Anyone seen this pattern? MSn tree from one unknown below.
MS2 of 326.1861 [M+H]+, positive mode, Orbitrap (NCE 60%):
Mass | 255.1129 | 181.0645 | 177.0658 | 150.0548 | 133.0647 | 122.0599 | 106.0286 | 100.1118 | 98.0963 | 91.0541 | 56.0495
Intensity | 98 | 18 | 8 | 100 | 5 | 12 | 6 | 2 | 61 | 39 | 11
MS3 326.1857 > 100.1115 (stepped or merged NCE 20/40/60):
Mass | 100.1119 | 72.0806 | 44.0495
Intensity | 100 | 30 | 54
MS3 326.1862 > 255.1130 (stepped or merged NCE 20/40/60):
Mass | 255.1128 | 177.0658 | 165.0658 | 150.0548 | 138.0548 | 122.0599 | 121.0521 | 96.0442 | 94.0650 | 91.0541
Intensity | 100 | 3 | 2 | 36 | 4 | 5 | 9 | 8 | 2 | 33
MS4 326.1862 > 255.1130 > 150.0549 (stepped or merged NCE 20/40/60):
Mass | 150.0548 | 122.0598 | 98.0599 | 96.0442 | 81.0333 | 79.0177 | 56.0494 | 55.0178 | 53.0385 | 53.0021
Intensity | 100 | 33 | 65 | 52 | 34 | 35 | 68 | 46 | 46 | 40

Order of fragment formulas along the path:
C19H24N3O2+ -(C13H10N2O2)-> C6H14N+
C19H24N3O2+ -(C4H9N)-> C15H15N2O2+ -(C7H7N)-> C8H8NO2+
Composition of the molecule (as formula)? C19H23N3O2. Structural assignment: c1c(C(=O)NCc2ccccc2)ccc(=O)n1CCN1CCCC1. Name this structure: N-BENZYL-6-OXO-1-[2-(PYRROLIDIN-1-YL)ETHYL]-1,6-DIHYDROPYRIDINE-3-CARBOXAMIDE.
